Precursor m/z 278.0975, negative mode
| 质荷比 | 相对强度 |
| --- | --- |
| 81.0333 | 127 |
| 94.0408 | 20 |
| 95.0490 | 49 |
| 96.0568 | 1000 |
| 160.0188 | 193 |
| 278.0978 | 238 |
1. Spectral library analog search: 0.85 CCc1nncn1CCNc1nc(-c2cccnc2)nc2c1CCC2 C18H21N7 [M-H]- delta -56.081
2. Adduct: [M-H]-
3. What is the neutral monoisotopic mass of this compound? 279.1041
4. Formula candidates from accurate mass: C13H17N3O2S (+2.3 ppm), C6H17F3N5O2P (-8.7 ppm), C10H21N3O2S2 (-9.8 ppm); 24 CHNOPSFCl formulas within 10 ppm
5. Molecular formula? C13H17N3O2S
6. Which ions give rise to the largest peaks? 160.0188 C4H6N3O2S-, 96.0568 C4H6N3-
7. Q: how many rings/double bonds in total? 7
8. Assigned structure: CC(CS(=O)(=O)Nc1ccnn1C)c1ccccc1
9. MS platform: Bruker timsTOF Pro 2
10. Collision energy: stepped 20/40/60 eV
11. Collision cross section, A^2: 164.0
